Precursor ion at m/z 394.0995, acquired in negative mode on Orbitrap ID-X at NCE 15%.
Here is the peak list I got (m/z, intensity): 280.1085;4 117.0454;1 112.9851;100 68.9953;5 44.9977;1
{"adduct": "[M+Cl]-", "formula": "C18H21N3O3S", "smiles": "COc1cccnc1C(=O)Nc1cccc(CN=S2(=O)CCCC2)c1"}
